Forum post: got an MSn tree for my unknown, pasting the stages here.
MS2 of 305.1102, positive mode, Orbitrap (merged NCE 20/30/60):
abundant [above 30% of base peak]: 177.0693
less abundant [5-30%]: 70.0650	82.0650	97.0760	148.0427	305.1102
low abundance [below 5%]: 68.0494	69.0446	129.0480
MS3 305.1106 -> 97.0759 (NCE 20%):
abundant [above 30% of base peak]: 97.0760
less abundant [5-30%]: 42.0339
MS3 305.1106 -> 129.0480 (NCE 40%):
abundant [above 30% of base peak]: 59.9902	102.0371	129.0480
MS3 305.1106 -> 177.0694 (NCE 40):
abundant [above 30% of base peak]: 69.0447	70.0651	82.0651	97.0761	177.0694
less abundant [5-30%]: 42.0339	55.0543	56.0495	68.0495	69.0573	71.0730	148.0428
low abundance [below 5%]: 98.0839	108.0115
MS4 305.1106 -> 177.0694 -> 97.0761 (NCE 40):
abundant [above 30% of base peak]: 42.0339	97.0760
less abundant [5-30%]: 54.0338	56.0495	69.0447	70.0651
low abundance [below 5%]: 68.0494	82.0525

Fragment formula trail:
C11H21N4O2S2+ -(C6H12N2O2S2)-> C5H9N2+
C11H21N4O2S2+ -(C6H12N2O2S)-> C5H9N2S+
C11H21N4O2S2+ -(C5H8N2S)-> C6H13N2O2S+ -(CH4O2S)-> C5H9N2+
{"adduct": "[M+H]+", "formula": "C11H20N4O2S2", "smiles": "CC(C)c1nsc(CN2CCC(NS(C)(=O)=O)C2)n1"}
